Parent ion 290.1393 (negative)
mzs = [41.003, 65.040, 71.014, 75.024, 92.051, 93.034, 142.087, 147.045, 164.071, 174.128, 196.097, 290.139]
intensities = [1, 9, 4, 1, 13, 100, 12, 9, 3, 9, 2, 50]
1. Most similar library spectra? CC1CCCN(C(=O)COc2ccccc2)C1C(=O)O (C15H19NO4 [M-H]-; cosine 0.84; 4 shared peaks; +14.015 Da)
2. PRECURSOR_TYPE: [M-H]-
3. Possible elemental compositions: C14H23F2NOS (-0.9 ppm), C11H22ClN5O2 (+1.3 ppm), C16H21NO4 (-1.7 ppm), C9H18FN7O3 (+3.6 ppm), C7H20F3N7S (+4.4 ppm); 9 CHNOPSFCl formulas within 5 ppm
4. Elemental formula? C16H21NO4
5. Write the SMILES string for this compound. CC(Oc1ccccc1)C(=O)N1CCC(CC(=O)O)CC1
6. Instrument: Orbitrap ID-X, MSn scans merged into one pseudo-MS2
7. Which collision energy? NCE 20/30/40/60 merged
